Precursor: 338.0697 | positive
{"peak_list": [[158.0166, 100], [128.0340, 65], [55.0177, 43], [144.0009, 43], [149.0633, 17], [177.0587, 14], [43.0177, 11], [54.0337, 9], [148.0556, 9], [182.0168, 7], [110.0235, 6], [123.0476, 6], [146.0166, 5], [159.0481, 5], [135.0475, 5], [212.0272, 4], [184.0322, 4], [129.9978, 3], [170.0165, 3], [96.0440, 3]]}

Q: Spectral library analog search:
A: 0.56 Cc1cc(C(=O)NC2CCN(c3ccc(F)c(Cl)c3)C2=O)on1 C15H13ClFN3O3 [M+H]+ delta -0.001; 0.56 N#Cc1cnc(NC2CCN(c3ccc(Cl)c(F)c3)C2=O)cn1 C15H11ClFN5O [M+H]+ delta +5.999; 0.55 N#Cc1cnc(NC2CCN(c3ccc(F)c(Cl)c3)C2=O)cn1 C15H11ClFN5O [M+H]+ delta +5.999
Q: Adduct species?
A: [M+H]+
Q: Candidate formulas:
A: C9H14F3NO9 (+1.1 ppm), C15H13ClFN3O3 (-1.6 ppm), C7H15Cl2F2N7O2 (-2.4 ppm), C8H10ClF2N9O2 (+3.0 ppm), C14H10F3N5S (+4.5 ppm); 48 CHNOPSFCl formulas within 5 ppm
Q: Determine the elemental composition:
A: C15H13ClFN3O3
Q: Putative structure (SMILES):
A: Cc1cc(C(=O)N2CC(C(=O)Nc3ccc(F)c(Cl)c3)C2)no1
Q: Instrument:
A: Orbitrap ID-X
Q: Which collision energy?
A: NCE 60%
